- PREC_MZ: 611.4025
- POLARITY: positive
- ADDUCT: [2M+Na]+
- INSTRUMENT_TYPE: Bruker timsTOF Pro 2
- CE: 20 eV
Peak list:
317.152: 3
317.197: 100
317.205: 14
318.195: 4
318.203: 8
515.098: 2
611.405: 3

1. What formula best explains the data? C15H26N4O2
